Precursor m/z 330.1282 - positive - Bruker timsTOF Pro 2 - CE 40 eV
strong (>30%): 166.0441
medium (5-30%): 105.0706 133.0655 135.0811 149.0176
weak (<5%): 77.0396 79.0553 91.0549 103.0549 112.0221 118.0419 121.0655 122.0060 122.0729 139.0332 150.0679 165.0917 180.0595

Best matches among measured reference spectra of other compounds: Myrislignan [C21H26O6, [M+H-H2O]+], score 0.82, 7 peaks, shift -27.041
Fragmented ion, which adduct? [M+H]+
Neutral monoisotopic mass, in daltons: 329.1198
Which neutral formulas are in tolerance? C11H25Cl2N5S (+0.5 ppm), C17H19N3O2S (+3.4 ppm), C9H23N5O4S2 (+5.4 ppm); 52 CHNOPSFCl formulas within 10 ppm
Chemical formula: C17H19N3O2S
Label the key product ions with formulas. 166.0441 C7H8N3S+, 149.0176 C7H5N2S+, 105.0706 C8H9+
Do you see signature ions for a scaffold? 91.0549 = benzyl/tropylium
Inferred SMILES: COCC(Nc1ncnc2scc(C)c12)c1cccc(OC)c1
